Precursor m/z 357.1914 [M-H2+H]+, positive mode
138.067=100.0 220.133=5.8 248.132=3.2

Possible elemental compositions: C17H28F2N4S (-1.4 ppm), C19H26N4O3 (-2.0 ppm), C14H29F3N4OS (-4.6 ppm), C17H23FN8 (-8.9 ppm); 48 CHNOPSFCl formulas within 10 ppm. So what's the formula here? C19H26N4O3. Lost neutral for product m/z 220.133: C6H7N3O. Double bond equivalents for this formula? 9. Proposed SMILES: CCOc1cc2c(cc1OCC)CN(C(=O)c1c(C)nn(C)c1N)CC2. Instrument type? Bruker timsTOF Pro 2. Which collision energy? 20 eV. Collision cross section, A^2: 191.0.
